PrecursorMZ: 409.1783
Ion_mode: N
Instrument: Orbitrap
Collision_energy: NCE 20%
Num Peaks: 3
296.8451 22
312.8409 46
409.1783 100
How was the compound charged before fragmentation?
[M+Cl]-
Determine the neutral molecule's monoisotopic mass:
374.2093
Anyone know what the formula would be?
C22H30O5
In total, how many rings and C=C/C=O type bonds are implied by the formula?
8
